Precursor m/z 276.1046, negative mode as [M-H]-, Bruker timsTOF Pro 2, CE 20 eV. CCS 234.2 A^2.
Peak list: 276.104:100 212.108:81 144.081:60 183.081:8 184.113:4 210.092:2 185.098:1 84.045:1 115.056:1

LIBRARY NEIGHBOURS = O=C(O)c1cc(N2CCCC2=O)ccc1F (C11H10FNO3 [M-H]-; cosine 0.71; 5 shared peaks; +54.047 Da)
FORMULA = C15H16FNO3
FRAGMENTS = 212.108 C14H14NO-, 184.113 C13H14N-, 144.081 C10H10N-
GROUPS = carboxylic acid; amide; benzene ring; aryl fluoride
SMILES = O=C(O)C1(C(=O)NCC2(c3ccccc3F)CC2)CC1
